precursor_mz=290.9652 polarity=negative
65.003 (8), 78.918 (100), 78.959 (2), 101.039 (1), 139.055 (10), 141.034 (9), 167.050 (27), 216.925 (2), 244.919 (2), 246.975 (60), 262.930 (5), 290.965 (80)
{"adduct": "[M-H]-", "neutral_mass": "291.9735", "formula": "C13H9BrO3", "precursor_ion": "C13H8BrO3-", "diagnostic_ions": "78.918 = bromide", "smiles": "O=C(O)c1cc(-c2ccccc2)cc(Br)c1O", "name": "3-Bromo-5-phenylsalicylic acid", "instrument": "Orbitrap ID-X", "collision_energy": "merged NCE 20/30/60"}
